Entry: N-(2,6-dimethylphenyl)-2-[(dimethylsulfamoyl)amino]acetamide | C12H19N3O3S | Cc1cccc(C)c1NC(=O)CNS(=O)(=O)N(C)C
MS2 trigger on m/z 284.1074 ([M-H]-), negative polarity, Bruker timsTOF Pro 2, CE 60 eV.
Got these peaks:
63.9624=63 / 64.9702=100 / 79.9586=4 / 91.9811=18 / 120.0826=9
